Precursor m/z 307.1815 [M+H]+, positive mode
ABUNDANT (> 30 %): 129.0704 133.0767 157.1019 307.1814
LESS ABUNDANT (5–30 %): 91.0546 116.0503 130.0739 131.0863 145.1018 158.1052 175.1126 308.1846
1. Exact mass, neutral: 306.1732
2. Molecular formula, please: C20H22N2O
3. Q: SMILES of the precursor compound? N#Cc1ccc(CNCC2(c3ccccc3)CCOCC2)cc1
4. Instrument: Bruker timsTOF Pro 2
5. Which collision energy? 20 eV
6. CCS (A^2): 180.3
